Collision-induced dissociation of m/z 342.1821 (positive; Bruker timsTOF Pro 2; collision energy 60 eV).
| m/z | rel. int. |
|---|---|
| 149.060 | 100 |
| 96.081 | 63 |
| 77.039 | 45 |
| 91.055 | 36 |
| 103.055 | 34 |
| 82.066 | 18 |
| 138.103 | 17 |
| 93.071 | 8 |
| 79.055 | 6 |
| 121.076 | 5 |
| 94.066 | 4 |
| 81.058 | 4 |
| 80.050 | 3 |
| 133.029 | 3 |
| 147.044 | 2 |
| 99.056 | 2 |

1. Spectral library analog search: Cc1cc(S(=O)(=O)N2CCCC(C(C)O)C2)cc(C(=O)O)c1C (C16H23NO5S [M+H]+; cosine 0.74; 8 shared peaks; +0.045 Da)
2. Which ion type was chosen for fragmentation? [M+H]+
3. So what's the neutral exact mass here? 341.1739
4. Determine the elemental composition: C19H23N3O3
5. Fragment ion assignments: 149.060 C9H9O2+; 96.081 C6H10N+; 77.039 C6H5+
6. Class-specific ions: 91.055 = benzyl/tropylium, 77.039 = phenyl
7. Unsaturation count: 10
8. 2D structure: CCc1nnc(C23CCC2CCN3C(=O)c2cccc(CC)c2O)o1
